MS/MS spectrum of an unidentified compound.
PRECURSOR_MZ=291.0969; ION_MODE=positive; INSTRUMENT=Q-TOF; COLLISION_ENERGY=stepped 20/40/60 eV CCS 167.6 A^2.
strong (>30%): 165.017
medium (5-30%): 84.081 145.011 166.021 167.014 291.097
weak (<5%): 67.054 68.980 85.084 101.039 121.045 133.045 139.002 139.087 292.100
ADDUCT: [M+H-H2O]+
FORMULA: C15H17FN2O2S
SMILES: O=C(NCc1cc2cc(F)ccc2s1)NCC1(CO)CC1
